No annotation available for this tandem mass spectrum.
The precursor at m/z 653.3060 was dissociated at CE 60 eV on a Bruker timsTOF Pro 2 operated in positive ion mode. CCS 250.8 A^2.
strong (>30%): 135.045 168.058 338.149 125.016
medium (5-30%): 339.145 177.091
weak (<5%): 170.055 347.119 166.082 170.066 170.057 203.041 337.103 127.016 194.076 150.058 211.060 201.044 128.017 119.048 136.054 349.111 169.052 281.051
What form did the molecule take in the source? [2M+Na]+. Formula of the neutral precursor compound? C17H21N3O3. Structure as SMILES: Cc1c(C(=O)NC(C)c2ccc3c(c2)OCCCO3)cnn1C.
